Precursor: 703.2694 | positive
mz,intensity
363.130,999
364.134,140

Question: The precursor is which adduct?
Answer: [2M+Na]+
Question: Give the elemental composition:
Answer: C17H19F3N2O2
Question: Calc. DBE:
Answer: 8
Question: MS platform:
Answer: Bruker timsTOF Pro 2
Question: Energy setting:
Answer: 40 eV
Question: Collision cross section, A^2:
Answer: 252.2
